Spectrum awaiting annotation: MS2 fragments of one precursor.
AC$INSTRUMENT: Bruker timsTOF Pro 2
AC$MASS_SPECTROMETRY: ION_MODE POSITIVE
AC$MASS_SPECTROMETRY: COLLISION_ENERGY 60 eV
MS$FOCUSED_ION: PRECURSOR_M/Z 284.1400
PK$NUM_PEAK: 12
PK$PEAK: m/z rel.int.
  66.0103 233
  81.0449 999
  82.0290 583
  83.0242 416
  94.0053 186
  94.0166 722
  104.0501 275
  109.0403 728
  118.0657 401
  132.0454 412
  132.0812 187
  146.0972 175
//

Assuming [M+H]+, what neutral mass results? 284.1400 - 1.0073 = 283.1327 Da.
Q: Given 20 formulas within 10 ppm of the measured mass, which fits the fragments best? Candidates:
C13H18FN3O3 -1.8 ppm, 100%
C16H17N3O2 +2.3 ppm, 100%
C11H18ClN7 +5.3 ppm, 89%
C9H14FN9O +7.7 ppm, 96%
C13H21N3O2S -9.6 ppm, 100%
Candidate C16H17N3O2 preferred (+2.3 ppm, RDBE 10); candidates such as C13H18FN3O3 achieve the same coverage only with more heteroatom kinds.
So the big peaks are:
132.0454 C8H6NO+, loss of C8H12N2O
118.0657 C8H8N+, loss of C8H10N2O2
109.0403 C5H5N2O+, loss of C11H13NO
104.0501 C7H6N+, loss of C9H12N2O2
94.0166 C4H2N2O+, loss of C12H16NO
82.0290 C4H4NO+, loss of C12H14N2O
81.0449 C4H5N2+, loss of C12H13NO2
Product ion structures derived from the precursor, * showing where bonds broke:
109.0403 *c1ccc(OC)nn1
94.0166 *Oc1ccc(*)nn1
81.0449 *c1ccc(*)nn1
Structure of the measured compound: 1-(6-methoxypyridazine-3-carbonyl)-2,3,4,5-tetrahydro-1H-1-benzazepine, C16H17N3O2, COc1ccc(C(=O)N2CCCCc3ccccc32)nn1.
